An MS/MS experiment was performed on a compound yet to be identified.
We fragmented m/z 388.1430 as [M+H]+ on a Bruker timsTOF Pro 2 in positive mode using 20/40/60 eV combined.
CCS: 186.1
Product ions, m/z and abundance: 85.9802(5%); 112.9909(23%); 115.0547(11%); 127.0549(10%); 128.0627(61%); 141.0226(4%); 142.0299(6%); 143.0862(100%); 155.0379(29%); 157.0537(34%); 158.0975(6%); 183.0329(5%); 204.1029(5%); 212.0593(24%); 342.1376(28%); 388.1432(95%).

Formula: C20H22ClN3O3. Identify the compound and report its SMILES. C1CC(C(=O)O)(c2ccccc2)CCN1C(=O)c1nc(C(C)C)ncc1Cl.
